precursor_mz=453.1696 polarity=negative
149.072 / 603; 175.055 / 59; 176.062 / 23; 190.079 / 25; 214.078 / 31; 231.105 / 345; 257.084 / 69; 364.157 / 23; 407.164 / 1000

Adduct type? [M+HCOO]-. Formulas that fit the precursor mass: C17H32ClF3O3S (+0.3 ppm), C21H21FN6O2 (+1.0 ppm), C17H26F2N2O7 (+1.4 ppm); 137 CHNOPSFCl formulas within 10 ppm. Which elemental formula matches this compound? C21H21FN6O2. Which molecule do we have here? 5-({[3-(4-fluorophenyl)-5H,6H,7H,8H-[1,2,4]triazolo[4,3-a]pyridin-6-yl]carbamoyl}amino)-2-methylbenzamide. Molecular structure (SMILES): Cc1ccc(NC(=O)NC2CCc3nnc(-c4ccc(F)cc4)n3C2)cc1C(N)=O. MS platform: Bruker timsTOF Pro 2. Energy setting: stepped 20/40/60 eV. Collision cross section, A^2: 215.2.
